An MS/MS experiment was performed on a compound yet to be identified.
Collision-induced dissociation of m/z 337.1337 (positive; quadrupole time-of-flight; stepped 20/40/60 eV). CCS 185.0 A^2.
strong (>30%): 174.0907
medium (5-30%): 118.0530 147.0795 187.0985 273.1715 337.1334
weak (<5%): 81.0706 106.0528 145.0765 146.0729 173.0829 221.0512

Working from [M+H]+: M = 337.1337 - 1.0073 = 336.1264 Da.
Filtering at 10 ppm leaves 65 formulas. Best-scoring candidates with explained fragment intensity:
C13H14F2N8O +1.7 ppm, 95%
C15H20N4O3S +2.4 ppm, 100%
C16H13FN8 +5.1 ppm, 95%
C9H21N8O2PS +5.5 ppm, 98%
C15H20N4O3S accounts for the largest share of fragment intensity and is selected (+2.4 ppm, RDBE 8).
Fragment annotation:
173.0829 C9H9N4+, loss of C6H12O3S
146.0729 C8H8N3+, loss of C7H13NO3S
81.0706 C6H9+, loss of C9H12N4O3S
Fragment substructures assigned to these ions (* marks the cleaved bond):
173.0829 *Nc1cccc(-c2ncn(C)n2)c1
146.0729 *c1cccc(-c2ncn(*)n2)c1
Solution: N-[3-(1-methyl-1H-1,2,4-triazol-3-yl)phenyl]-1-(oxan-2-yl)methanesulfonamide (C15H20N4O3S), SMILES c1c(NS(=O)(=O)CC2CCCCO2)cccc1-c1ncn(C)n1.
